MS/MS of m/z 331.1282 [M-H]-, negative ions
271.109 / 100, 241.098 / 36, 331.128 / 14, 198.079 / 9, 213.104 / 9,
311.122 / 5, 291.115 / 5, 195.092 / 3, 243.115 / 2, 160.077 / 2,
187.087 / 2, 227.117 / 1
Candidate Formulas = C15H19F3N2O3 (+2.1 ppm), C13H24F3O4P (-2.9 ppm), C10H20ClF3N6O (+4.7 ppm); 59 CHNOPSFCl formulas within 10 ppm
Formula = C15H19F3N2O3
Precursor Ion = C15H18F3N2O3-
Rdbe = 6
Smiles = COCc1cccc(NC(=O)C2COCCN2CC(F)(F)F)c1
Instrument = Bruker timsTOF Pro 2
Collision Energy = 20 eV
Ccs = 176.7
